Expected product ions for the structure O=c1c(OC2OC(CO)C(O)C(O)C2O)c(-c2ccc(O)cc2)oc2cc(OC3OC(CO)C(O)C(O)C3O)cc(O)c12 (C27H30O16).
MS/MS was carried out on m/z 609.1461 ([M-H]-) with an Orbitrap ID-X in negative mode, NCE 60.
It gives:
227.0342 (0.03); 255.0290 (0.18) (C14H7O5-); 283.0238 (1.00) (C15H7O6-); 284.0318 (0.09) (C15H8O6-); 285.0397 (0.44) (C15H9O6-)
